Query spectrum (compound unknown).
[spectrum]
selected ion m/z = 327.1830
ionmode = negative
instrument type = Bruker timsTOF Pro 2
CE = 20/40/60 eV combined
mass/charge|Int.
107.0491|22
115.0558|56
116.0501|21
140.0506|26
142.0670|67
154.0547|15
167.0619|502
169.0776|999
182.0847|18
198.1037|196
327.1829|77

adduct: [M-H]-
neutral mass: 328.1899
formula: C18H24N4O2
rdbe: 9
groups: methoxy; urea; benzene ring; imidazole
smiles: CCC(COC)NC(=O)N1CCc2[nH]cnc2C1c1ccccc1
